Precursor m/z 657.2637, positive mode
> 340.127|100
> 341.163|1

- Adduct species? [2M+Na]+
- Exact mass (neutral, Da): 317.1376
- What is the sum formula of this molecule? C16H19N3O4
- What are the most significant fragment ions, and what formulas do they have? 340.127 C16H19N3NaO4+
- Instrument: Bruker timsTOF Pro 2
- Which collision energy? 20 eV
- Collision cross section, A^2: 251.9
